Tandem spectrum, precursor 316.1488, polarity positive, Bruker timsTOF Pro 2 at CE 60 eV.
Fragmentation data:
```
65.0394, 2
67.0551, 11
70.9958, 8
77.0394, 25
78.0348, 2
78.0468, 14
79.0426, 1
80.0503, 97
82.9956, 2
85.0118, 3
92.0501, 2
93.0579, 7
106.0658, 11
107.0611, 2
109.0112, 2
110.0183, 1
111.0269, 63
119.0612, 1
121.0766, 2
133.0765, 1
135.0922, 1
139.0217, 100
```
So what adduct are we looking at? [M+H]+. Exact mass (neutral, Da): 315.1405. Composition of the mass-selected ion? C17H22N3OS+. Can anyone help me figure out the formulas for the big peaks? 139.0217 C7H7OS+; 111.0269 C6H7S+; 106.0658 C7H8N+; 93.0579 C6H7N+; 80.0503 C5H6N+; 77.0394 C6H5+; 67.0551 C5H7+. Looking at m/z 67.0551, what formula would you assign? C5H7+. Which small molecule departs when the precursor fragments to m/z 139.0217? C10H15N3. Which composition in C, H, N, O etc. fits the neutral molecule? C17H21N3OS. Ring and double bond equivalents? 9. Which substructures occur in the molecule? amide; tertiary amine; pyridine; piperazine; thiophene. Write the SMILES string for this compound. Cc1cc(C(=O)N2CCN(Cc3ccncc3)CC2)c(C)s1.
